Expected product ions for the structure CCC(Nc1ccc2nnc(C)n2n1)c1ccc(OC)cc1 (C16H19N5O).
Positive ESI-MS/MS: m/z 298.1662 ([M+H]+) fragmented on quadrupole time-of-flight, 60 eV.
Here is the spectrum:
(77.039 0.12)[C6H5+] (78.046 0.09)[C6H6+] (91.054 0.45)[C7H7+] (93.070 0.02)[C7H9+] (94.042 0.02) (106.042 0.04) (108.058 0.03) (109.065 0.03)[C7H9O+] (119.050 0.05)[C8H7O+] (121.065 1.00)[C8H9O+] (134.073 0.06) (150.078 0.10)[C6H8N5+]
Collision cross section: 175.9
